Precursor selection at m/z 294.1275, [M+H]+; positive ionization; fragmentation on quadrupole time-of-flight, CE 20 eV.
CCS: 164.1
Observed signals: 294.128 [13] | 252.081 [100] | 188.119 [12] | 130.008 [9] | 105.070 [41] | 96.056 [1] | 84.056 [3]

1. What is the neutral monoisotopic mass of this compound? 293.1198
2. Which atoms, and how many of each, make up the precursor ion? C14H20N3O2S+
3. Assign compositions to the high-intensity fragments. 252.081 C11H14N3O2S+; 130.008 C3H4N3OS+; 105.070 C8H9+
4. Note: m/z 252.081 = C11H14N3O2S+
5. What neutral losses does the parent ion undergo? C3H6 (propene) to 252.081
6. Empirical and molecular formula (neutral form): C14H19N3O2S
7. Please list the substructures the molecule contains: aniline nitrogen; sulfonamide; benzene ring; pyrazole
8. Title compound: 2-phenyl-N-[1-(propan-2-yl)-1H-pyrazol-5-yl]ethane-1-sulfonamide
9. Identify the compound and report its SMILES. CC(C)n1nccc1NS(=O)(=O)CCc1ccccc1
